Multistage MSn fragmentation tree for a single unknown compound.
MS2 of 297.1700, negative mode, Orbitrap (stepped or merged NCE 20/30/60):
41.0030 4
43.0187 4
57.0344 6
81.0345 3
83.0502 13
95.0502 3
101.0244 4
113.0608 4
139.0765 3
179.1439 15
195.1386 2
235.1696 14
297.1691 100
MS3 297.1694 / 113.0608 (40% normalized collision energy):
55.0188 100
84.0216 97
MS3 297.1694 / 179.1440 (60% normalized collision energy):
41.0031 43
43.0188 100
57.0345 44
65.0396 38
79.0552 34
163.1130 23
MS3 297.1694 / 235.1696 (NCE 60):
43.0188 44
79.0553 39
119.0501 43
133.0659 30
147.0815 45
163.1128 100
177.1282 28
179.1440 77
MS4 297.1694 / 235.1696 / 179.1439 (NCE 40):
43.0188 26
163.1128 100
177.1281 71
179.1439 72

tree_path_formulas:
C16H25O5-, minus C10H16O3 gives C6H9O2-
C16H25O5-, minus C4H6O4 gives C12H19O-
C16H25O5-, minus CH2O3 gives C15H23O2-, minus C3H4O gives C12H19O-
{"adduct": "[M-H]-", "formula": "C16H26O5", "class": "Fatty acids and conjugates", "np_class": "Fatty acids > Eicosanoids", "smiles": "CC(O)CCCC=CC1CC(O)CC1C(O)C=CC(=O)O", "name": "4-Epi-7-epi-brefeldin A seco-acid"}
